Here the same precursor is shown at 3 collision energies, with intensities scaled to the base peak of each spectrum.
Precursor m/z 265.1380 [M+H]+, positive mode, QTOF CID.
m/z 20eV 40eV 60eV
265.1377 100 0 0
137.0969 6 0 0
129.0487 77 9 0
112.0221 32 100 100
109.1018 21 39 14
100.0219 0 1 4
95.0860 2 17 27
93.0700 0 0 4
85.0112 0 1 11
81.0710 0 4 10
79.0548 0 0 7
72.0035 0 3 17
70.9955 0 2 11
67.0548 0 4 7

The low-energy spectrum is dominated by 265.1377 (C14H21N2OS+), the high-energy spectrum by 112.0221 (C5H6NS+).
FRAGMENTS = 129.0487 C5H9N2S+; 112.0221 C5H6NS+; 109.1018 C8H13+; 95.0860 C7H11+
FORMULA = C14H20N2OS
SMILES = Cc1csc(CNC(=O)CC2CC3CCC2C3)n1
